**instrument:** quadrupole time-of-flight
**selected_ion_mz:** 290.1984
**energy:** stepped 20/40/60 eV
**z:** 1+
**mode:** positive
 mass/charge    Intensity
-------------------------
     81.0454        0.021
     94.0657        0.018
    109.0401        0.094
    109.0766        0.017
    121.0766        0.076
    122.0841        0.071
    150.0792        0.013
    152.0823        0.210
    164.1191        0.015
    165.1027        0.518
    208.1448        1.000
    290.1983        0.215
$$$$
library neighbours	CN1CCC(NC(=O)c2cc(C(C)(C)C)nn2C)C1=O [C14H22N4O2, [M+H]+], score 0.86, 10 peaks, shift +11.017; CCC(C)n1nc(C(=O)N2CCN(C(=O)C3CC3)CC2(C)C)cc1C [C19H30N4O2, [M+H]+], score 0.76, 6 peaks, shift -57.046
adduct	[M+H]+
neutral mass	289.1903
candidate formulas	C12H24FN5O2 (-1.0 ppm), C15H23N5O (+3.0 ppm), C15H31NS2 (+4.6 ppm); 8 CHNOPSFCl formulas within 10 ppm
formula	C15H23N5O
fragments	208.1448 C11H18N3O+; 165.1027 C9H13N2O+; 152.0823 C7H10N3O+
rdbe	7
smiles	Cc1cnn(CCNC(=O)c2cc(C(C)(C)C)nn2C)c1
